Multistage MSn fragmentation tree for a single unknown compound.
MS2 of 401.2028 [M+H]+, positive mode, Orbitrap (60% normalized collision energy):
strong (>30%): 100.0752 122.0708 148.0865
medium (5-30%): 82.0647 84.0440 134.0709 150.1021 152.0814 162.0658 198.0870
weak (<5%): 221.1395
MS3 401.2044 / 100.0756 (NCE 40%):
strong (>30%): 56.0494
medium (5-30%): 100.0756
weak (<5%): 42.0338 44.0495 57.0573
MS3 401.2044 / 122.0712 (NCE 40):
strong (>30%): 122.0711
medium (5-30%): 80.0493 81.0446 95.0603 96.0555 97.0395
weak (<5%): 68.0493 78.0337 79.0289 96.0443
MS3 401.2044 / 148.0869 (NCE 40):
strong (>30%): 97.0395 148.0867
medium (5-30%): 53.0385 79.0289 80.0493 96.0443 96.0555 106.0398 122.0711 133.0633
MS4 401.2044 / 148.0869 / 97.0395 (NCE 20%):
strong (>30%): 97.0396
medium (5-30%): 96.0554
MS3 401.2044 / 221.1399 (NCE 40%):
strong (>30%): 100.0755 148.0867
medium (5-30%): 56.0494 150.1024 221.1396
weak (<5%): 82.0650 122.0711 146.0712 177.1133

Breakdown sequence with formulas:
C18H25N8O3+, minus C13H15N7O2 gives C5H10NO+
C18H25N8O3+, minus C12H17N5O3 gives C6H8N3+
C18H25N8O3+, minus C10H15N5O3 gives C8H10N3+
C18H25N8O3+, minus C7H8N4O2 gives C11H17N4O+
Q: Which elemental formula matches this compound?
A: C18H24N8O3
Q: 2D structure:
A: Cn1c(=O)c2c(ncn2CC(O)CN2CCN(c3ncccn3)CC2)n(C)c1=O
